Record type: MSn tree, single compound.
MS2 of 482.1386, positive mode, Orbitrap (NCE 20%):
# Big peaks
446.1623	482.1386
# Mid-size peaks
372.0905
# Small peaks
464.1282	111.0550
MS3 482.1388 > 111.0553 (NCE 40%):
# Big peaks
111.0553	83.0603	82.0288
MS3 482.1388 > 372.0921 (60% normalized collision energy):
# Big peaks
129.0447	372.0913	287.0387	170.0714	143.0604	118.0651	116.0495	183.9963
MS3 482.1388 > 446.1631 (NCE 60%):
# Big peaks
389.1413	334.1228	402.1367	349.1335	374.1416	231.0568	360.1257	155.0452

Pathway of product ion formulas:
C24H22ClFN5O3+ -(C19H15ClFN3O2)-> C5H7N2O+
C24H22ClFN5O3+ -(C5H6N2O)-> C19H16ClFN3O2+
C24H22ClFN5O3+ -(ClH)-> C24H21FN5O3+
Adduct: [M+H]+
Formula: C24H21ClFN5O3
Smiles: COc1ccc(C(O)c2cc(-c3ncnc4cc(N5CCOCC5)ccc34)c(F)cc2Cl)nn1
Name: nedisertib
